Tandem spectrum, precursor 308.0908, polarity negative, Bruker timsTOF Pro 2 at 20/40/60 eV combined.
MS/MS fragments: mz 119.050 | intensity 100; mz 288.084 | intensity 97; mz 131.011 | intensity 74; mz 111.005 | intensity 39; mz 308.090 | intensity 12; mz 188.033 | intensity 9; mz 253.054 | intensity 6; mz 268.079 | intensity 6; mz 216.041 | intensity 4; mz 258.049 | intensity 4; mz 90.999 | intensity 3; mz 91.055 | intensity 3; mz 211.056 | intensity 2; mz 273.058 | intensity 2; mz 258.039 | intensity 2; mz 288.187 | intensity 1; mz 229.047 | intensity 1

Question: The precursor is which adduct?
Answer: [M-H]-
Question: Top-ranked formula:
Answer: C16H14F3NO2
Question: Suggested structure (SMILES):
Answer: CC(c1cccc(O)c1)N(C)C(=O)c1ccc(F)c(F)c1F
Question: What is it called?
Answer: 2,3,4-trifluoro-N-[1-(3-hydroxyphenyl)ethyl]-N-methylbenzamide
